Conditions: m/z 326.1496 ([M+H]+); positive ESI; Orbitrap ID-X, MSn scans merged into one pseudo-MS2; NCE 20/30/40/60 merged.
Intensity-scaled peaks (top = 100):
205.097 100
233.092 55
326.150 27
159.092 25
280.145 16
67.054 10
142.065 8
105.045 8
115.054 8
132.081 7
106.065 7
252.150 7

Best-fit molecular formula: C18H19N3O3
Structural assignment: O=C(O)c1cccc(N2CCCC(C(=O)Nc3ccccc3)C2)n1
